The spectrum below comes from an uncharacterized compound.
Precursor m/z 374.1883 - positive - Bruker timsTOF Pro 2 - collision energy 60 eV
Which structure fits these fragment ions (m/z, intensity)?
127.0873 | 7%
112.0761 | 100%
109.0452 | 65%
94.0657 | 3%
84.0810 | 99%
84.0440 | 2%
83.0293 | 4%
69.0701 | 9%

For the [M+H]+ case the neutral comes to 374.1883 - 1.0073 = 373.1810 Da.
Of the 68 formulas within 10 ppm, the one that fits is C20H24FN3O3 (+2.3 ppm, RDBE 10).
Peak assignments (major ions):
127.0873 C6H11N2O+, loss of C14H14FNO2
112.0761 C6H10NO+, loss of C14H15FN2O2
109.0452 C7H6F+, loss of C13H19N3O3; fluorobenzyl
84.0810 C5H10N+, loss of C15H15FN2O3; tetrahydropyridinium (piperidine type)
69.0701 C5H9+, loss of C15H16FN3O3
Output: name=1-[2-(4-fluorophenyl)acetyl]-N-methyl-N-[(5-methyl-1,2-oxazol-3-yl)methyl]piperidine-3-carboxamide; formula=C20H24FN3O3; smiles=Cc1cc(CN(C)C(=O)C2CCCN(C(=O)Cc3ccc(F)cc3)C2)no1
